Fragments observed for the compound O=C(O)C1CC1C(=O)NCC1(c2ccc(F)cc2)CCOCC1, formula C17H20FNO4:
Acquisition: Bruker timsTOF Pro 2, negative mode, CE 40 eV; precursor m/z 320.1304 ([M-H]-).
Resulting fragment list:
110.0245   35 = C5H4NO2-
121.0460   33 = C8H6F-
147.0614   87 = C10H8F-
149.0773   546 = C10H10F-
159.0617   64 = C11H8F-
175.0560   70 = C11H8FO-
177.0723   426 = C11H10FO-
179.0872   1000 = C11H12FO-
276.1399   60 = C16H19FNO2-
302.1204   91 = C17H17FNO3-
